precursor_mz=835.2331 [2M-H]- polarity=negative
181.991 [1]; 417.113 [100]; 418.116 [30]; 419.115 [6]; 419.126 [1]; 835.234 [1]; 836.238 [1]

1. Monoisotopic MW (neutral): 418.1199
2. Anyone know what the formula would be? C20H22N2O6S
3. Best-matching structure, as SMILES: c1ccc(S(=O)(=O)N2CCC(C(=O)Nc3cccc(O)c3)CC2)c(C(=O)OC)c1
4. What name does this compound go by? methyl 2-({4-[(3-hydroxyphenyl)carbamoyl]piperidin-1-yl}sulfonyl)benzoate
5. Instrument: Bruker timsTOF Pro 2
6. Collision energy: 20 eV
7. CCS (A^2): 264.9
